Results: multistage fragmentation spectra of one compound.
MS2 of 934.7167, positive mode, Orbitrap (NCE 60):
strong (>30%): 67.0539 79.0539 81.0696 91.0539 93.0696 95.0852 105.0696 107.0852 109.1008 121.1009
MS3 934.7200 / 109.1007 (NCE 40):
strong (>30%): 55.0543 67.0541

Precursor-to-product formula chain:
C51H100NO13+, minus C43H87NO13 gives C8H13+
What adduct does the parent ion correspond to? [M+NH4]+
What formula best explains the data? C51H96O13
Which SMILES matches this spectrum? CC(C)=CCCC(C)(O)CCCC(C)(O)CCCC(C)(O)CCCC(C)(O)CCCC(C)(O)CCCC(C)(O)C(O)CCC(C)=CCCC(C)=CCOC1OC(CO)C(O)C(O)C1O
